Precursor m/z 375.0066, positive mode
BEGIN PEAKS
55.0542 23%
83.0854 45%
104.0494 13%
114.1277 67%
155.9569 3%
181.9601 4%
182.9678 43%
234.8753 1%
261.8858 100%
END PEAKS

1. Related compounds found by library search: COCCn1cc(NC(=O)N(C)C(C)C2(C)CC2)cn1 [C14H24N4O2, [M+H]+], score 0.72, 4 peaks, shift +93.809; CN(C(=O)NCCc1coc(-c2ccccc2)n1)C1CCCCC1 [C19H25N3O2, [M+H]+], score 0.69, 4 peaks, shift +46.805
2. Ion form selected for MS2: [M+H]+
3. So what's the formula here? C14H20Br2N2
4. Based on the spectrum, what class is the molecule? Benzenoids > Benzene and substituted derivatives > Phenylmethylamines
5. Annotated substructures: tertiary amine; aniline nitrogen; benzene ring; aryl bromide
6. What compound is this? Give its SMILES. CN(Cc1cc(Br)cc(Br)c1N)C1CCCCC1
7. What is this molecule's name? bromhexine
8. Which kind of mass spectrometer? Orbitrap ID-X
9. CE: 60% (normalized)
